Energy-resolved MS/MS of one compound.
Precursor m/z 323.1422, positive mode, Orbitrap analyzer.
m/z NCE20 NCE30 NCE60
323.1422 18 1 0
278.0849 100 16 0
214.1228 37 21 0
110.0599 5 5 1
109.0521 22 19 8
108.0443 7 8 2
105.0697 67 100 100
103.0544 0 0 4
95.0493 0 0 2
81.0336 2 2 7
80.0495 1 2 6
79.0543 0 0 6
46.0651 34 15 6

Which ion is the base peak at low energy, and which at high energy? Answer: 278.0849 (C14H16NO3S+) and 105.0697 (C8H9+), respectively.
Question: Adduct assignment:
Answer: [M+H]+
Question: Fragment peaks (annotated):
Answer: 278.0849 C14H16NO3S+; 109.0521 C6H7NO+; 105.0697 C8H9+; 46.0651 C2H8N+
Question: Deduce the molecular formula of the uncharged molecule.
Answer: C16H22N2O3S
Question: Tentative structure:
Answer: CN(C)C(CNS(=O)(=O)CCc1ccccc1)c1ccco1
